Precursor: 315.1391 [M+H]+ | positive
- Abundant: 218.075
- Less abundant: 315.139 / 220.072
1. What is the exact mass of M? 314.1314
2. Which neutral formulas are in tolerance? C15H18N6S (+1.5 ppm), C14H22F4OS (-2.9 ppm), C22H18O2 (+3.6 ppm), C7H17ClF2N10 (+7.6 ppm); 44 CHNOPSFCl formulas within 10 ppm
3. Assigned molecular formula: C15H18N6S
4. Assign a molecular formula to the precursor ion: C15H19N6S+
5. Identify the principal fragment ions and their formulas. 218.075 C11H12N3S+
6. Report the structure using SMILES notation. Cc1nc(C)n(CC2CCCN2c2ncnc3sccc23)n1
7. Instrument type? Bruker timsTOF Pro 2
8. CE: 20 eV
9. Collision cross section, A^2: 165.4
